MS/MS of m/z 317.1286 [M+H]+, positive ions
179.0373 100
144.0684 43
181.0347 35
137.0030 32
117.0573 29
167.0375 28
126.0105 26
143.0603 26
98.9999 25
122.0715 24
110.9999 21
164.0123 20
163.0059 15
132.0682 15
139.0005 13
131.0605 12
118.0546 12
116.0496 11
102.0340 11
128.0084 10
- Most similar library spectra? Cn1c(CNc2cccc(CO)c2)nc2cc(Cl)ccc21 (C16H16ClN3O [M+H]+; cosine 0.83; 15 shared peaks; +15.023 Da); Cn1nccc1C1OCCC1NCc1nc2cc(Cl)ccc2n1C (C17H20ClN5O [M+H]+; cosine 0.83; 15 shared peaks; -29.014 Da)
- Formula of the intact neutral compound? C15H17ClN6
- Formula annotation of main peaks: 179.0373 C9H8ClN2+, 167.0375 C8H8ClN2+, 144.0684 C9H8N2+, 143.0603 C9H7N2+, 122.0715 C6H8N3+
- Which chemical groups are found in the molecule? secondary amine; benzene ring; imidazole; aryl chloride
- Give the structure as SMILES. Cn1c(CNC2CCc3ncnn3C2)nc2cc(Cl)ccc21
- Which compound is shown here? N-[(5-chloro-1-methyl-1H-1,3-benzodiazol-2-yl)methyl]-5H,6H,7H,8H-[1,2,4]triazolo[1,5-a]pyridin-6-amine
- Instrument: Bruker timsTOF Pro 2
- Which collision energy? 60 eV
- Collision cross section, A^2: 169.3
